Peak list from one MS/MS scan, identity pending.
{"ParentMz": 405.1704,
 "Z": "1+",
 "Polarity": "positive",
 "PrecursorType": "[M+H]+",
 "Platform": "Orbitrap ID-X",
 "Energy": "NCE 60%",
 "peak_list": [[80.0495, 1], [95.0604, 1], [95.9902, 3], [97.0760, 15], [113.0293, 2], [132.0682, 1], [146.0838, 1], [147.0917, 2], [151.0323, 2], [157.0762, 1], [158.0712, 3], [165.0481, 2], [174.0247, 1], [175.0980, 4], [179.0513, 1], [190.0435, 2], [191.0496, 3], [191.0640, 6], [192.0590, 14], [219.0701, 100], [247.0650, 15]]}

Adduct [M+H]+ -> M = 405.1704 - 1.0073 = 404.1631 Da
Only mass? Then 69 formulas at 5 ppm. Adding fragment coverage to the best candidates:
C18H24N6O3S +0.2 ppm, 100%
C17H26ClFN4O4 +1.1 ppm, 95%
C13H27F2N4O6P -1.2 ppm, 92%
C16H26FN4O5P +1.6 ppm, 97%
C12H25N10O2PS +2.7 ppm, 100%
Rather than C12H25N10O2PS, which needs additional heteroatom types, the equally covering C18H24N6O3S is selected (+0.2 ppm, RDBE 10).
Peak-by-peak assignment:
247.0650 C11H11N4OS+, loss of C7H14N2O2
219.0701 C10H11N4S+, loss of C8H14N2O3
192.0590 C9H10N3S+, loss of C9H15N3O3
175.0980 C9H11N4+, loss of C9H14N2O3S
97.0760 C5H9N2+, loss of C13H16N4O3S
Fragment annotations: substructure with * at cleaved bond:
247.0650 *C(=O)CSc1ccc(-n2nc(C)cc2C)nn1
219.0701 *CSc1ccc(-n2nc(C)cc2C)nn1
175.0980 *c1ccc(-n2nc(C)cc2C)nn1
97.0760 *n1nc(C)cc1C
Formula C18H24N6O3S - structure CCOC(=O)N1CCN(C(=O)CSc2ccc(-n3nc(C)cc3C)nn2)CC1.
